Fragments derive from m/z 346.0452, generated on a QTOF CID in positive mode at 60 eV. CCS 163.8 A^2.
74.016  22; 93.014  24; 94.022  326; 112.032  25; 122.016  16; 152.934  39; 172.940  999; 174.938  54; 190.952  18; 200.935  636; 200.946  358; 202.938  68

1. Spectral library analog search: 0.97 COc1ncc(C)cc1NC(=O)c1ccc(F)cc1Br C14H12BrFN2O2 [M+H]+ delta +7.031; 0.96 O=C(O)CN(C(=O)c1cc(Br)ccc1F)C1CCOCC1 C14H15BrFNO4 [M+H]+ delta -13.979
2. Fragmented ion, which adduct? [M+H]+
3. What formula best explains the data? C14H17BrFNO3
4. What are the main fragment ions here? 200.935 C7H3BrFO+; 172.940 C6H3BrF+; 94.022 C6H3F+
5. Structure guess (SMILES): CCC(C)C(NC(=O)c1ccc(F)cc1Br)C(=O)OC
